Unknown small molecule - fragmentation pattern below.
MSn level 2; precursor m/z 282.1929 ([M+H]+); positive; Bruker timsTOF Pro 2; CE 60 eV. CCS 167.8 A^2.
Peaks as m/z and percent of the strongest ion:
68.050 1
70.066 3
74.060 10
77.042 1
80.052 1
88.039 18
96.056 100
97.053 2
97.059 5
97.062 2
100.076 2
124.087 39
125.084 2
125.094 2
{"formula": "C13H23N5O2", "smiles": "CCn1nc(C)c(CNC(=O)N(CCO)C2CCC2)n1"}
